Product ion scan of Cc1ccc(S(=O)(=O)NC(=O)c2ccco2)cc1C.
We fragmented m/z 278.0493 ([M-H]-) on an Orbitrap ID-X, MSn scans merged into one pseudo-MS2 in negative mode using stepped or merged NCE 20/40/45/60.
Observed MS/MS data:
strong (>30%): 121.0660 278.0491 [C13H12NO4S-]
medium (5-30%): 41.9982 [CNO-] 63.9623 [O2S-] 67.0186 [C4H3O-] 120.0819 169.0328 [C8H9O2S-] 184.0436 [C8H10NO2S-] 185.0277 210.0230 [C9H8NO3S-]
weak (<5%): 49.0080 [C4H-] 78.9733 [HNO2S-] 79.9573 [O3S-] 79.9811 [H2NO2S-] 105.0710 [C8H9-] 119.0503
